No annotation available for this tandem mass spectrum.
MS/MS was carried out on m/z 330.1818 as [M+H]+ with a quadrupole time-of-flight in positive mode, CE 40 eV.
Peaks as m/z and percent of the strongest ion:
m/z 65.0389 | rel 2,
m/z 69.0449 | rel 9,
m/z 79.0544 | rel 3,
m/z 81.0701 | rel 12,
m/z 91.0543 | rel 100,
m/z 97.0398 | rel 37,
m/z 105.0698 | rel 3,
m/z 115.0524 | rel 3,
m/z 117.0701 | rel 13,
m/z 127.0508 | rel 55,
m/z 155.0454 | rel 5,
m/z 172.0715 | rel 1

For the [M+H]+ case the neutral comes to 330.1818 - 1.0073 = 329.1745 Da.
36 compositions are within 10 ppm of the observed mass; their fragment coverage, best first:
C15H24FN3O4 -1.7 ppm, 100%
C18H23N3O3 +1.8 ppm, 100%
C12H24N7O2P +4.9 ppm, 100%
C11H20FN9O2 +6.5 ppm, 100%
C15H27N3O3S -8.5 ppm, 100%
Parsimony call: C18H23N3O3 (+1.8 ppm, RDBE 9) beats C15H24FN3O4, which covers the fragments equally but needs more heteroatom kinds.
Annotated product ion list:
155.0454 C6H7N2O3+, loss of C12H17N
127.0508 C5H7N2O2+, loss of C13H17NO
117.0701 C9H9+, loss of C9H15N3O3
105.0698 C8H9+, loss of C10H15N3O3
97.0398 C4H5N2O+, loss of C14H19NO2
91.0543 C7H7+, loss of C11H17N3O3; benzyl/tropylium
81.0701 C6H9+, loss of C12H15N3O3
69.0449 C3H5N2+, loss of C15H19NO3
Q: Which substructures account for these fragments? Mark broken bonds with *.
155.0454 *C(=O)COCc1nc(C)no1
127.0508 *COCc1nc(C)no1
97.0398 *Cc1nc(C)no1
91.0543 *C(*)c1ccccc1
The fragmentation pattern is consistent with Cc1noc(COCC(=O)NC2CCC(c3ccccc3)CC2)n1, formula C18H23N3O3.
